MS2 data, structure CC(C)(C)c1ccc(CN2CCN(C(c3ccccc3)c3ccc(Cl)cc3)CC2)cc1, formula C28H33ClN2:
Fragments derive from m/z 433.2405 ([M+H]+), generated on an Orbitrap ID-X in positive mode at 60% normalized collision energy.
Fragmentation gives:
# tall
201.0465; 166.0777; 165.0699
# medium
183.0805
# short
193.0760
